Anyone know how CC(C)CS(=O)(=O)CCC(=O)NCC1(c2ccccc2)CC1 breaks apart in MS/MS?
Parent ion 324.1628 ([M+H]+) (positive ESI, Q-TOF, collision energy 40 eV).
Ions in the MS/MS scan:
weak, ≤ 5 % at m/z 77.039 [C6H5+] 115.055 [C9H7+].
medium, 5–30 % at m/z 85.011 [C4H5S+] 103.055 [C8H7+] 106.065 [C7H8N+] 116.062 [C9H8+] 129.070 [C10H9+].
strong, > 30 % at m/z 87.026 [C4H7S+] 91.054 [C7H7+] 105.037 [C4H9OS+] 131.086 [C10H11+] 148.113 [C10H14N+].
